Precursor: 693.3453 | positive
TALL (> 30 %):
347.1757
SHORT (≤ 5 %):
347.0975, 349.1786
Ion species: [2M+H]+. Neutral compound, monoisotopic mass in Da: 346.1681. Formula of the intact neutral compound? C22H22N2O2. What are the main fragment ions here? 347.1757 C22H23N2O2+. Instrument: Bruker timsTOF Pro 2. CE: 40 eV. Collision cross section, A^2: 262.0.
